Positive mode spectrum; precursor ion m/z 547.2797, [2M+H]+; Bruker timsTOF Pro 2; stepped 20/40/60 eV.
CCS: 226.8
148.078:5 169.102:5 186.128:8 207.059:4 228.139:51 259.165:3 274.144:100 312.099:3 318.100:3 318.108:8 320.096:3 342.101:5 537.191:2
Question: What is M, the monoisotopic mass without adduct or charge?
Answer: 273.1365
Question: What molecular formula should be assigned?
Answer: C16H19NO3
Question: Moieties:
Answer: carboxylic acid, amide, benzene ring
Question: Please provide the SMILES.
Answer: CC(C(=O)O)c1cccc(NC(=O)CC2C=CCC2)c1
